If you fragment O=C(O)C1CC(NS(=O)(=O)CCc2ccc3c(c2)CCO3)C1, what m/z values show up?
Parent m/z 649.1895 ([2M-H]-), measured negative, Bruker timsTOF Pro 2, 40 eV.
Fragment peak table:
79.981 / 3 = H2NO2S-, 211.044 / 5 = C10H11O3S-, 226.055 / 10 = C10H12NO3S-,
324.091 / 100 = C15H18NO5S-
Collision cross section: 238.0
